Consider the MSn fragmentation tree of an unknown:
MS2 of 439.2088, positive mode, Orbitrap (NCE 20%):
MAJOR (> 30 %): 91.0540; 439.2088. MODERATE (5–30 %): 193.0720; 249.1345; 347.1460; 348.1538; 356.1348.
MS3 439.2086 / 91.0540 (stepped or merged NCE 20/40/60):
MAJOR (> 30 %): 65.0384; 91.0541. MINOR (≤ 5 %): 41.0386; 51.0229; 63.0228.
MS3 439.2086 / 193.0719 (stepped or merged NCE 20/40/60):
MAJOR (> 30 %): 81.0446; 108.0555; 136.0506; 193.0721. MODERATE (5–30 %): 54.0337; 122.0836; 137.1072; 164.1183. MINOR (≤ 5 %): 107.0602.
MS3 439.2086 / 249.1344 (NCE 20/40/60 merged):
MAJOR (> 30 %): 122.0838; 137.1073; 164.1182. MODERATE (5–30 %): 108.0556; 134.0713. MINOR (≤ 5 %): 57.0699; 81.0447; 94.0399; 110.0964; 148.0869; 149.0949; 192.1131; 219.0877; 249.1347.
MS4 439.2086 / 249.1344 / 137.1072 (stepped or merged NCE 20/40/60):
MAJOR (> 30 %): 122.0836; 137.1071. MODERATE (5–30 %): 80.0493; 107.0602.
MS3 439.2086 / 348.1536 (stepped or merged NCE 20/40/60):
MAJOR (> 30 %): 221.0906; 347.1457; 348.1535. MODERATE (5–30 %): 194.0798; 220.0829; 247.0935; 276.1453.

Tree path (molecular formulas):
C22H27N6O4+, minus C15H20N6O4 gives C7H7+
C22H27N6O4+, minus C14H18N2O2 gives C8H9N4O2+
C22H27N6O4+, minus C7H7 gives C15H20N6O4+
ADDUCT: [M+H]+
FORMULA: C22H26N6O4
SMILES: Cn1c(=O)c2c(nc3n2CC(C(C)(C)C)=NN3CC(=O)OCc2ccccc2)n(C)c1=O
